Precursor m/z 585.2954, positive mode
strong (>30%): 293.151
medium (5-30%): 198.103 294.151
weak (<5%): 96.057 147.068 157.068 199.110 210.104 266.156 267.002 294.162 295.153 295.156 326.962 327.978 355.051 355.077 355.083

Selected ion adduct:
[2M+H]+
Based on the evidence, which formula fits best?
C16H16N6
Give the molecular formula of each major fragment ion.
293.151 C16H17N6+, 198.103 C12H12N3+, 96.057 C4H6N3+
Tentative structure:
Cc1nnc2n1CCN(c1ccnc(-c3ccccc3)n1)C2
MS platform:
Bruker timsTOF Pro 2
Energy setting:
stepped 20/40/60 eV
Collision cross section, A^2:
223.1
